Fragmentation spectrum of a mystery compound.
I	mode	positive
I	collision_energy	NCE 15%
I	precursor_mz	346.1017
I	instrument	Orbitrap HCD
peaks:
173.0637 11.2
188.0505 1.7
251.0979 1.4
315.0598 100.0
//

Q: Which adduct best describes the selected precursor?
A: [M+H]+
Q: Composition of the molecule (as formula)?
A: C17H16FN3O2S
Q: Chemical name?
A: Vonoprazan
Q: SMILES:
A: CNCc1cc(-c2ccccc2F)n(S(=O)(=O)c2cccnc2)c1
